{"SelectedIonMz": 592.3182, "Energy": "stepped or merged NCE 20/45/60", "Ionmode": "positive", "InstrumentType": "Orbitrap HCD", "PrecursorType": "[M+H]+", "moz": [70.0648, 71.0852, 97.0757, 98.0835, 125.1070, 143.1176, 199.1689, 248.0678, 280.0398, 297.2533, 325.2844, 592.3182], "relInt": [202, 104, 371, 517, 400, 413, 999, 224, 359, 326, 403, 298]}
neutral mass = 591.3106
precursor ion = C32H45F3N3O2S+
formula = C32H44F3N3O2S
rdbe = 11
name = Fluphenazine decanoate
smiles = CCCCCCCCCC(=O)OCCN1CCN(CCCN2c3ccccc3Sc3ccc(C(F)(F)F)cc32)CC1
